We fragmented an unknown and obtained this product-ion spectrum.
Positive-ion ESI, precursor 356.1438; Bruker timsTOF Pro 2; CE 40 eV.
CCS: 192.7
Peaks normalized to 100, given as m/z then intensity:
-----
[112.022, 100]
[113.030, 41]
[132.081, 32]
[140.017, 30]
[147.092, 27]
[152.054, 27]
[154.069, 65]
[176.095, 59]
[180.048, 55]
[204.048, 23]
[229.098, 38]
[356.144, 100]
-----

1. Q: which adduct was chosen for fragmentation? [M+H]+
2. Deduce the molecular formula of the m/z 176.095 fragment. C10H12N2O+
3. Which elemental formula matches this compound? C19H21N3O2S
4. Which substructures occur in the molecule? amide; lactam; benzene ring; thiazole
5. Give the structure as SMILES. Cc1nc(CC2CC2)sc1C(=O)Nc1ccc2c(c1)CCCC(=O)N2
